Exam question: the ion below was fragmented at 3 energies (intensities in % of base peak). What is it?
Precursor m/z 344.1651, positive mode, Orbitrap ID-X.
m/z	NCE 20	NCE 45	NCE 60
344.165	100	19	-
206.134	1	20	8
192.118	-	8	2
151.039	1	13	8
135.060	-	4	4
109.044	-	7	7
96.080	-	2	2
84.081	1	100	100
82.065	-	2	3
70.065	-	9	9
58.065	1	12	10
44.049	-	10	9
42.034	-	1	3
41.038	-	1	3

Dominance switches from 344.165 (C20H23FNO3+) to 84.081 (C5H10N+) across the collision energy range.
{"adduct": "[M+H]+", "fragments": "206.134 C13H17FN+, 151.039 C8H7O3+, 84.081 C5H10N+, 58.065 C3H8N+", "formula": "C20H22FNO3", "smiles": "CN1CCC(c2ccc(F)cc2)C(COc2ccc3c(c2)OCO3)C1", "name": "N-Methylparoxetine"}
